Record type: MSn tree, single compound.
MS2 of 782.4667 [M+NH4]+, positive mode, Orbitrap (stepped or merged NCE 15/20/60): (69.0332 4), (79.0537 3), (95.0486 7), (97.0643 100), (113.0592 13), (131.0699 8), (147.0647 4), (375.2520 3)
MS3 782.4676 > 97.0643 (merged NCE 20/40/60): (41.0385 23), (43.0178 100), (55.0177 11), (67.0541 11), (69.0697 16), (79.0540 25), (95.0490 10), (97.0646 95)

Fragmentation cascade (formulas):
C41H68NO13+ -(C35H59NO12)-> C6H9O+
Neutral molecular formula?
C41H64O13
Chemical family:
Lipids and lipid-like molecules > Steroids and steroid derivatives > Steroid lactones
Connectivity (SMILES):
C1=C(C2CCC3(O)C4CCC5CC(OC6CC(O)C(OC7CC(O)C(OC8CC(O)C(O)C(C)O8)C(C)O7)C(C)O6)CCC5(C)C4CCC23C)COC1=O
Assigned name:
digitoxin
